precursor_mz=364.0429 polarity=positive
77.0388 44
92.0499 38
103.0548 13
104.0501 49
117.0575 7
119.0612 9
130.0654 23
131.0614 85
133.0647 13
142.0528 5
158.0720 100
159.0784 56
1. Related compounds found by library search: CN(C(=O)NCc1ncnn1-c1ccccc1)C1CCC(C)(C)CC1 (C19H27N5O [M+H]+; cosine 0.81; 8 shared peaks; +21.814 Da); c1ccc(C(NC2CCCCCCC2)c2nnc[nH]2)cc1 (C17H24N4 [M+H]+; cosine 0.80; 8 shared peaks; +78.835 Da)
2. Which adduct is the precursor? [M+H]+
3. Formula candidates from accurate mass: C16H9N7S2 (-1.3 ppm), C15H13N3O4S2 (+2.4 ppm), C16H12ClFN3O2P (+4.6 ppm), C14H8F2N5O3P (+6.4 ppm), C12H15Cl2N5O2S (+9.0 ppm); 138 CHNOPSFCl formulas within 10 ppm
4. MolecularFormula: C15H13N3O4S2
5. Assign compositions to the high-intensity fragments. 158.0720 C9H8N3+, 77.0388 C6H5+
6. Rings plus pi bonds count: 11
7. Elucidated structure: Cc1cc(S(=O)(=O)Nc2ccn(-c3ccccc3)n2)sc1C(=O)O
8. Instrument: Bruker timsTOF Pro 2
9. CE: 60 eV
10. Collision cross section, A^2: 182.6
